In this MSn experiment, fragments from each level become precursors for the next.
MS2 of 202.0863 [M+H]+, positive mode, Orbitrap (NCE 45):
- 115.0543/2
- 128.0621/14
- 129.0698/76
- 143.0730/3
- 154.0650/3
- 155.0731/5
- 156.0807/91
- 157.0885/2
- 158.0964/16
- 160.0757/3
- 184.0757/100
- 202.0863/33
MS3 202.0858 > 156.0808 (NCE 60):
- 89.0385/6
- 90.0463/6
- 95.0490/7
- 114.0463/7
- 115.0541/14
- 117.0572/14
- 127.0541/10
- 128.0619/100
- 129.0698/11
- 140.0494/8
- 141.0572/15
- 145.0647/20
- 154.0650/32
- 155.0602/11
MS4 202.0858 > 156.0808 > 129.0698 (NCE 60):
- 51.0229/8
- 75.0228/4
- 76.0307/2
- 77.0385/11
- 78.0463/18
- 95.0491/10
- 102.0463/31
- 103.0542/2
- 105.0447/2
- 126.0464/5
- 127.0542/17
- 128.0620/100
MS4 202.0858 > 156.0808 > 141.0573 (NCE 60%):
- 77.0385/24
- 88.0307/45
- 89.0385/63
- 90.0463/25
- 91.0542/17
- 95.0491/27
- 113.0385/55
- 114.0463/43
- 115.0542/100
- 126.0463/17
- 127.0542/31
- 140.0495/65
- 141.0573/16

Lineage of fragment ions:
C12H12NO2+ -(CH2O2)-> C11H10N+ -(CHN)-> C10H9+
C12H12NO2+ -(CH2O2)-> C11H10N+ -(CH3)-> C10H7N+
Which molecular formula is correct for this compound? C12H11NO2. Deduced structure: Cc1nc2ccccc2c(C)c1C(=O)O.
